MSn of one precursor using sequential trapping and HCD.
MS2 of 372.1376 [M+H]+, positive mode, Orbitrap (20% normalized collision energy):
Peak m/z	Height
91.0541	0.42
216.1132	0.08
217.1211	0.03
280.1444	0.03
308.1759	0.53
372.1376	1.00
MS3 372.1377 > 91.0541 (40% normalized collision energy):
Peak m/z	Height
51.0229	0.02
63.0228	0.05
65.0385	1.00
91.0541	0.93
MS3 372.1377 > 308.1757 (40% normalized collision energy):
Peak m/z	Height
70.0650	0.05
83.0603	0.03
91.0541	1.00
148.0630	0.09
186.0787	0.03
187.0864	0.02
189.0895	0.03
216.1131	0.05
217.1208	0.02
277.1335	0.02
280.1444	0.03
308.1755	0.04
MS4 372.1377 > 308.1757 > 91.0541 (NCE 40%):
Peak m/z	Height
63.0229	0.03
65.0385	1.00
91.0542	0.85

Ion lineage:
C19H22N3O3S+ -(C12H15N3O3S)-> C7H7+
Formula	C19H21N3O3S
Smiles	CN(C1CCN(c2nc3ccccc3o2)C1)S(=O)(=O)Cc1ccccc1
